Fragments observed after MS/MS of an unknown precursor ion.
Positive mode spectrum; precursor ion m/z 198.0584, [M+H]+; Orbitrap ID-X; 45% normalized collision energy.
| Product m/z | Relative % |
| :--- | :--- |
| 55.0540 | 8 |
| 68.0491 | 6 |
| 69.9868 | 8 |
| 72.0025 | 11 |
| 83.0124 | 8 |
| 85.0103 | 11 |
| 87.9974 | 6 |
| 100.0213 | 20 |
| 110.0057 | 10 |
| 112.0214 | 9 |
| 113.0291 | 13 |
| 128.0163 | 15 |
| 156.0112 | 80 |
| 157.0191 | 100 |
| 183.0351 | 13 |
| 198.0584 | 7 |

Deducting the [M+H]+ adduct from the precursor gives 198.0584 - 1.0073 = 197.0511 Da.
5 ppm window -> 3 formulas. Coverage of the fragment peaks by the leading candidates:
C9H11NO2S +0.4 ppm, 100%
C7H5F2N5 -0.9 ppm, 63%
C4H12ClN5S +4.7 ppm, 20%
The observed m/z 100.0213 matches C4H6NS+, which is contained in C9H11NO2S and absent from C7H5F2N5.
The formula C9H11NO2S best accounts for the observed fragments, at +0.4 ppm and RDBE 5.
Peak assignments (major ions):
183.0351 C8H9NO2S+, loss of a methyl radical (CH3)
157.0191 C6H7NO2S+, loss of C3H5
156.0112 C6H6NO2S+, loss of C3H6
128.0163 C5H6NOS+, loss of C4H6O
113.0291 C5H7NS+, loss of C4H5O2
110.0057 C5H4NS+, loss of C4H8O2
100.0213 C4H6NS+, loss of C5H6O2
Interpreted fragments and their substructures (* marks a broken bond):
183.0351 *c1nc(CC2CC2)sc1C(=O)O
157.0191 *Cc1nc(C)c(C(=O)O)s1
156.0112 *Cc1nc(C)c(C(=O)O)s1
128.0163 *C(=O)c1sc(*)nc1C
Hence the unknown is Cc1nc(CC2CC2)sc1C(=O)O, corresponding to C9H11NO2S.
